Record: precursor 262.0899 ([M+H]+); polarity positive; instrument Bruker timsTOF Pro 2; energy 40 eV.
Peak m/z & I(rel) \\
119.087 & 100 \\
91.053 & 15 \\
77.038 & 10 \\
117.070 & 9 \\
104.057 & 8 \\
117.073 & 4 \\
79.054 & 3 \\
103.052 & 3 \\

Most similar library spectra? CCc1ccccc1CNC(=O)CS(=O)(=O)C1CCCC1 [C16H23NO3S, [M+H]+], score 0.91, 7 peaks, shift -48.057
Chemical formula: C14H15NO2S
Label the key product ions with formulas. 119.087 C9H11+; 91.053 C7H7+; 77.038 C6H5+
Informative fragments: 91.053 = benzyl/tropylium; 77.038 = phenyl
SMILES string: Cc1ccc(C)c(CS(=O)(=O)c2ccccn2)c1
What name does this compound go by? 2-[(2,5-dimethylphenyl)methanesulfonyl]pyridine
